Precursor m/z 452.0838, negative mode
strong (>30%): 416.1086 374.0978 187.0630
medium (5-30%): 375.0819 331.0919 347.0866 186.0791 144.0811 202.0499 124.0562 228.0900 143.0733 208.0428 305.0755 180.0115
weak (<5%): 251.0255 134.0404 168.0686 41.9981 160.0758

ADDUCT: [M+Cl]-
CANDIDATE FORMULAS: C11H19F4N9S2 (+0.7 ppm), C20H20FN3O4S (-3.5 ppm), C10H23F4N5O4S2 (+3.9 ppm), C17H24ClN3O5S (+4.5 ppm); 100 CHNOPSFCl formulas within 5 ppm
FORMULA: C20H20FN3O4S
DIAGNOSTIC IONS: 41.9981 = cyanate
SMILES: CC(=O)Nc1onc(C)c1-c1ccc(C)c(S(=O)(=O)Nc2ccc(F)cc2C)c1
NAME: N-(4-{3-[(4-FLUORO-2-METHYLPHENYL)SULFAMOYL]-4-METHYLPHENYL}-3-METHYL-1,2-OXAZOL-5-YL)ACETAMIDE
INSTRUMENT: Orbitrap ID-X, MSn scans merged into one pseudo-MS2
COLLISION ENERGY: stepped or merged NCE 15/20/40/60
